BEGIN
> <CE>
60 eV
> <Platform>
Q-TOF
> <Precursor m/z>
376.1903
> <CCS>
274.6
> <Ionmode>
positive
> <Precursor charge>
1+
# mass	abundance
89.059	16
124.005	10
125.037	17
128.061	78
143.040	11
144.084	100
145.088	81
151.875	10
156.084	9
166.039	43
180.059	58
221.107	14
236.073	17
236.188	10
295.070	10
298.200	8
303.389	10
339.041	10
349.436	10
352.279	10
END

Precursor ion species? [M+H]+
So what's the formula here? C19H26ClN5O
Proposed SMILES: CC(c1nnnn1C1CCCCC1)N1CCOC(c2cccc(Cl)c2)C1
